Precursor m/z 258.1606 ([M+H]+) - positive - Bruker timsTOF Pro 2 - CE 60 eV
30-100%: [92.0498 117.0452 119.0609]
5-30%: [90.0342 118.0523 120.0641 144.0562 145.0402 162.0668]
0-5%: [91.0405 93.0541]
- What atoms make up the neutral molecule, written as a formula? C15H19N3O
- Tentative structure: c1cc2[nH]cnc2cc1C(=O)NC1CCCCC1C
